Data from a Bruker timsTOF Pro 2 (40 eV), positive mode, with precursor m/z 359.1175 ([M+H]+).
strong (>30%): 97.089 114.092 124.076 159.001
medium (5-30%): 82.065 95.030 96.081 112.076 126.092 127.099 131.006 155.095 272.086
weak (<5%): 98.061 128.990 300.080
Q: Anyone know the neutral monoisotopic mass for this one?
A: 358.1096
Q: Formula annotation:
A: C16H20ClFN2O4
Q: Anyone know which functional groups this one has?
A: amide, methoxy, benzene ring, pyrrolidine, aryl fluoride, aryl chloride
Q: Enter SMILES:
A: CNC(=O)C1(COC)CCCN1C(=O)COc1ccc(F)cc1Cl
